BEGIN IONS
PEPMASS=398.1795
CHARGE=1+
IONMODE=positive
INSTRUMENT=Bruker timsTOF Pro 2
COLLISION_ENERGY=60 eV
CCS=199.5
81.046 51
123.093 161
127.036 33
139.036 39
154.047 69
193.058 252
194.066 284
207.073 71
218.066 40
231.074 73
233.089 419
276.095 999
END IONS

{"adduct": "[M+H]+", "formula": "C21H21F2N5O", "groups": "amide; benzene ring; imidazole; aryl fluoride", "smiles": "O=C(NC1CCc2nc(-c3ccc(F)cc3F)cn2C1)c1ncc2n1CCCC2"}
